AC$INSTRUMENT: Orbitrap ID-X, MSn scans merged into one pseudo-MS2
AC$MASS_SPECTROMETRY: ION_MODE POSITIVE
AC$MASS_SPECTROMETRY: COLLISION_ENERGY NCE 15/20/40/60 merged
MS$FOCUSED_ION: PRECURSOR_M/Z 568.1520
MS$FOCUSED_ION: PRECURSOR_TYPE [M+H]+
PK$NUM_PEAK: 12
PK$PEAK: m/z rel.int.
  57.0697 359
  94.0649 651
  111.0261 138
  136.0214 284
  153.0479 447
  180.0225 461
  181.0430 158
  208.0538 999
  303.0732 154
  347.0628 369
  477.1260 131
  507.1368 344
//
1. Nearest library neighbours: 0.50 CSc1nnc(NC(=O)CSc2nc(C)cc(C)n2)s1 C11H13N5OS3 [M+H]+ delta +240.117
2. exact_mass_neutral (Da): 567.1458
3. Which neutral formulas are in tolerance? C22H30ClF3N5O3PS (-0.1 ppm), C23H29N5O8S2 (-1.8 ppm), C25H31FN3O5PS2 (+3.6 ppm); 329 CHNOPSFCl formulas within 5 ppm
4. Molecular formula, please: C23H29N5O8S2
5. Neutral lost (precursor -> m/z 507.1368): CH3NO2
6. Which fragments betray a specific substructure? 57.0697 = butyl cation
7. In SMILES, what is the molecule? CCC=C(C(=O)NC1C(=O)N2C(C(=O)OCOC(=O)C(C)(C)C)=C(COC(N)=O)CSC12)c1csc(N)n1
8. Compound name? Cefcapene pivoxil
